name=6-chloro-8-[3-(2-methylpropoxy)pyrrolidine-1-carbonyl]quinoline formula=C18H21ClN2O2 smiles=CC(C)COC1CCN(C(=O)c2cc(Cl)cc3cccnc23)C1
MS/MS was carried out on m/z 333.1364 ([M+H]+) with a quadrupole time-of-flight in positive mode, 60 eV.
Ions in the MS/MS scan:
126.034 | 11 C9H4N+
127.042 | 30 C9H5N+
135.000 | 3
154.041 | 3
162.011 | 100 C9H5ClN+
190.006 | 25 C10H5ClNO+
